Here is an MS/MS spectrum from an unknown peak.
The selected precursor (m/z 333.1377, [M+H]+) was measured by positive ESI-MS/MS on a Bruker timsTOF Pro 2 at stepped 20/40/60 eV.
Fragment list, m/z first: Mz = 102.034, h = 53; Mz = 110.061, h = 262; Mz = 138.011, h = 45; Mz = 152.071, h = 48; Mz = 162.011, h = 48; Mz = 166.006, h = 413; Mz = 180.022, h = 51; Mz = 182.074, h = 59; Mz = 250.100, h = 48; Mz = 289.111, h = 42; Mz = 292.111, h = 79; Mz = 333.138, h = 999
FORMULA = C18H21ClN2O2
GROUPS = amide; benzene ring; aryl chloride
SMILES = Cc1noc(C)c1CCC(=O)N1CCCCc2cc(Cl)ccc21
